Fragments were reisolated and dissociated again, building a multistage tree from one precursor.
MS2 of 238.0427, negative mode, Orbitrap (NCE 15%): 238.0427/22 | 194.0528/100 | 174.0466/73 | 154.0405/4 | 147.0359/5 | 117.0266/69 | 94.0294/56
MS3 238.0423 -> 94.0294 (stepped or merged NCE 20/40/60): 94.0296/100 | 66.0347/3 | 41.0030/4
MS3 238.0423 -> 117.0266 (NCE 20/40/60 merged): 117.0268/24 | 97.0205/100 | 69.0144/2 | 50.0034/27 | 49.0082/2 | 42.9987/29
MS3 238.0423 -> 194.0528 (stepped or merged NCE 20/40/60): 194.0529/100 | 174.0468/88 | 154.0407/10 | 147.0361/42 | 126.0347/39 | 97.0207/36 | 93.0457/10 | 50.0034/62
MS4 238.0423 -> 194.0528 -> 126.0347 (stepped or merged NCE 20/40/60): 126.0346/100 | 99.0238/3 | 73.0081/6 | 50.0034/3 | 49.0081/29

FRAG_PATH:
C10H6F2N3O2- -(C6H3NO2)-> C4H3F2N2-
C10H6F2N3O2- -(CO2)-> C9H6F2N3-
Which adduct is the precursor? [M-H]-
Empirical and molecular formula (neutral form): C10H7F2N3O2
What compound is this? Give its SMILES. O=C(O)c1cnn(-c2ccncc2)c1C(F)F
